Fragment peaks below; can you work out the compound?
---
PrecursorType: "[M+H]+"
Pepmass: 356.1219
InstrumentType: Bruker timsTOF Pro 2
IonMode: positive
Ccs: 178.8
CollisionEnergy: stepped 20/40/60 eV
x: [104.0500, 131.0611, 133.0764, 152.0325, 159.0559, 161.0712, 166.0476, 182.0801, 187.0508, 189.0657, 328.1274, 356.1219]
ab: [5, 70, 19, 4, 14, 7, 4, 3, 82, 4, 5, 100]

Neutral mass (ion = [M+H]+): 356.1219 - 1.0073 = 355.1146 Da.
Mass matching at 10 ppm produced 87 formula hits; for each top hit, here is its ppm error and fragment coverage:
C16H16F3N3O3 +0.7 ppm, 100%
C14H13N9O3 +1.4 ppm, 100%
C11H14FN9O4 -1.8 ppm, 100%
C14H21N5O2S2 +2.7 ppm, 100%
Coverage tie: C16H16F3N3O3 and C14H13N9O3. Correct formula C16H16F3N3O3, mass error +0.7 ppm, RDBE 9.
Explaining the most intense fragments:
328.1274 C15H17F3N3O2+, loss of carbon monoxide (CO)
166.0476 C6H7F3NO+, loss of C10H10N2O2
161.0712 C9H9N2O+, loss of C7H8F3NO2
133.0764 C8H9N2+, loss of C8H8F3NO3
104.0500 C7H6N+, loss of C9H11F3N2O3
Possible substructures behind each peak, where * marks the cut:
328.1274 *CN(C(=O)Cn1c(=O)cnc2ccccc21)C(C(*)C)C(F)(F)F
166.0476 *N1CCOC(C)C1C(F)(F)F
161.0712 *Cn1c(=O)cnc2ccccc21
Formula C16H16F3N3O3 - structure CC1OCCN(C(=O)Cn2c(=O)cnc3ccccc32)C1C(F)(F)F.
